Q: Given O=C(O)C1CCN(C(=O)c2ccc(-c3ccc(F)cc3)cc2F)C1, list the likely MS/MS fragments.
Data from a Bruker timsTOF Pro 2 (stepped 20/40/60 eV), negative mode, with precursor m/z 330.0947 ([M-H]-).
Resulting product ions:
119.030 / 41.0, 143.030 / 6.1, 169.046 / 94.9, 189.052 / 100.0, 286.106 / 19.3, 330.096 / 75.4
